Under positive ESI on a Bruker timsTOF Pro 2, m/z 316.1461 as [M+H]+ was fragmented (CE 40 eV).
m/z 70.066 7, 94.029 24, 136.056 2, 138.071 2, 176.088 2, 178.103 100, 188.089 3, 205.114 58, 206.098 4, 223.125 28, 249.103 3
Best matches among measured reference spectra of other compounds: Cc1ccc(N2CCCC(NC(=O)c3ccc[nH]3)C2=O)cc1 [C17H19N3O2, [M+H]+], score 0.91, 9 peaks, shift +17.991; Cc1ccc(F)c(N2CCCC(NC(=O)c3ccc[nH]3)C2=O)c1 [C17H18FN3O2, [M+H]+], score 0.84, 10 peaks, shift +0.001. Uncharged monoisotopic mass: 315.1383. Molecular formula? C17H18FN3O2. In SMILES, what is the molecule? Cc1cc(F)ccc1N1CCCC(NC(=O)c2ccc[nH]2)C1=O. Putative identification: N-[1-(4-fluoro-2-methylphenyl)-2-oxopiperidin-3-yl]-1H-pyrrole-2-carboxamide.
